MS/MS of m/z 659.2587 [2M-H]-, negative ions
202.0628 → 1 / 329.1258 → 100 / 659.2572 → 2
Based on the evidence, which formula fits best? C16H18N4O4. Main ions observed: 329.1258 C16H17N4O4-. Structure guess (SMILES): c1(C)cc(-n2cncn2)ccc1C(=O)N1CCOC(CC(=O)O)C1. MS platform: Bruker timsTOF Pro 2. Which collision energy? 20 eV. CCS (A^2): 235.0.
